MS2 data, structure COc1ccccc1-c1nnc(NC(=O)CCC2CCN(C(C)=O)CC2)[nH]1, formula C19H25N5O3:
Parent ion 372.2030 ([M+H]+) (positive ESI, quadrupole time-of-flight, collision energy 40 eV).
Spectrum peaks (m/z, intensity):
strong, 30-100%: m/z 191.0932
medium, 5-30%: m/z 140.1072 176.0696 122.0968
Collision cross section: 186.8
